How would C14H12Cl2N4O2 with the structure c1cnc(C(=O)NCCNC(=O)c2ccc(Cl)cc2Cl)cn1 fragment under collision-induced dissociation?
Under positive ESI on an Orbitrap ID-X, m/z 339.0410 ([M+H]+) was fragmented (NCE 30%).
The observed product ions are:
149.0816 (22, C7H9N4+), 150.0656 (37, C7H8N3O+), 172.9550 (100, C7H3Cl2O+), 215.9973 (34, C9H8Cl2NO+)
